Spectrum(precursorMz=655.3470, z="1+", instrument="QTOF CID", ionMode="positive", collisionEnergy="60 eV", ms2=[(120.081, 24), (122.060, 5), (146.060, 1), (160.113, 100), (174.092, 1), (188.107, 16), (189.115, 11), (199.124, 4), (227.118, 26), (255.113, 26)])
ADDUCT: [2M+H]+
NEUTRAL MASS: 327.1695
PRECURSOR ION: C34H43N10O4+
FRAGMENTS: 189.115 C10H13N4+; 188.107 C12H14NO+; 160.113 C11H14N+; 120.081 C8H10N+
FORMULA: C17H21N5O2
RDBE: 10
GROUPS: amide; lactam; benzene ring
SMILES: Cc1ccc(N2CCCC(n3cc(C(=O)N(C)C)nn3)C2=O)cc1
NAME: N,N-dimethyl-1-[1-(4-methylphenyl)-2-oxopiperidin-3-yl]-1H-1,2,3-triazole-4-carboxamide
